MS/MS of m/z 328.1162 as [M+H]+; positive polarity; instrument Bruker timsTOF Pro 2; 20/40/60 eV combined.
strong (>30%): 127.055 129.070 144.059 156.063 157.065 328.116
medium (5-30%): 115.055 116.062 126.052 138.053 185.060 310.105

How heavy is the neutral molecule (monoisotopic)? 327.1082
Identify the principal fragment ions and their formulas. 156.063 C5H9F3NO+; 129.070 C10H9+; 127.055 C10H7+
What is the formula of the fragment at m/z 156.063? C5H9F3NO+
Lost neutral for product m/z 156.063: C11H8O2
From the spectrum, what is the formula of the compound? C16H16F3NO3
Detected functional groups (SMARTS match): amide, alcohol, benzene ring, trifluoromethyl
Which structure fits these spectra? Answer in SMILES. FC(F)(F)C(C)(O)CNC(=O)COc1ccc2ccccc2c1
